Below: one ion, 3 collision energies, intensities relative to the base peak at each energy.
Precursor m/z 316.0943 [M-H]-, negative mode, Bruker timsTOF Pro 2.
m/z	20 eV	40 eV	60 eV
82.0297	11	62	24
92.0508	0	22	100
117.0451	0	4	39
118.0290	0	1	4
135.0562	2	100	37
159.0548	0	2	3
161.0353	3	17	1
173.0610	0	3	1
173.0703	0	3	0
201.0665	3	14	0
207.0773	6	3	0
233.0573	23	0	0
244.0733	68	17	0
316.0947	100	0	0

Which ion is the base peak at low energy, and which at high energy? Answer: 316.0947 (C15H14N3O5-) and 92.0508 (C6H6N-), respectively.
FORMULA: C15H15N3O5
NAME: 3-{[4-(5-methyl-1,3-oxazole-4-amido)phenyl]formamido}propanoic acid
SMILES: N(C(=O)c1ncoc1C)c1ccc(C(=O)NCCC(=O)O)cc1
